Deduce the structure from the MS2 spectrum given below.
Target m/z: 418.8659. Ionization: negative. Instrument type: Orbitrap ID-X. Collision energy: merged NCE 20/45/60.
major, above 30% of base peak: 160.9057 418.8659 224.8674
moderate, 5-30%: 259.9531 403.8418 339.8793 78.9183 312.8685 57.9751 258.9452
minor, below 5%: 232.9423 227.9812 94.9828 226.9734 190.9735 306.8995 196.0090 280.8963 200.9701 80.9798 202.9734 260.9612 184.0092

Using [M-H]-, the arithmetic 418.8659 + 1.0073 gives 419.8732 Da for M.
The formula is C12H9BrN2O2S4 (+0.4 ppm, RDBE 9).
Subformula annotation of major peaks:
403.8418 C11H5BrN2O2S4-, loss of a methyl radical (CH3)
259.9531 C11H4N2S3-, loss of CH4BrO2S
258.9452 C11H3N2S3-, loss of CH5BrO2S
224.8674 C4H2BrO2S2-, loss of C8H6N2S2
160.9057 C4H2BrS-, loss of C8H6N2O2S3
78.9183 Br-, loss of C12H8N2O2S4; bromide
Substructures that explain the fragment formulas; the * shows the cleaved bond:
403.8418 *Sc1nc2ccc(NS(=O)(=O)c3ccc(Br)s3)cc2s1
224.8674 *S(=O)(=O)c1ccc(Br)s1
160.9057 *c1ccc(Br)s1
This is Cyto6H6 (C12H9BrN2O2S4): CSc1nc2ccc(NS(=O)(=O)c3ccc(Br)s3)cc2s1
